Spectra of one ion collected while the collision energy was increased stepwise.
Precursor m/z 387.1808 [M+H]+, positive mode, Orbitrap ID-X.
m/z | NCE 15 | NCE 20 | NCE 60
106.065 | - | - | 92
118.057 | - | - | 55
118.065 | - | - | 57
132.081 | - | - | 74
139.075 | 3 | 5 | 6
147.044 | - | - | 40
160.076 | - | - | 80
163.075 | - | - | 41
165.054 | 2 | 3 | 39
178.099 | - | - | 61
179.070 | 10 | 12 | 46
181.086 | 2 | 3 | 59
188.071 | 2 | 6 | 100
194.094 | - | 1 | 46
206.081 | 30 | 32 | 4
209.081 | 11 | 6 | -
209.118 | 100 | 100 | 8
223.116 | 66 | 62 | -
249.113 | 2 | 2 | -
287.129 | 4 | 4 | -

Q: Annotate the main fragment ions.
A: 209.118 C12H17O3+, 209.081 C11H13O4+, 194.094 C11H14O3+, 181.086 C10H13O3+, 179.070 C10H11O3+, 178.099 C11H14O2+, 165.054 C9H9O3+, 163.075 C10H11O2+
Q: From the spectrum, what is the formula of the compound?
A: C22H26O6
Q: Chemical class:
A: Phenylpropanoids and polyketides / Cinnamaldehydes
Q: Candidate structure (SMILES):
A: COc1cc(C=CC=O)ccc1OC(C)Cc1cc(OC)c(OC)c(OC)c1
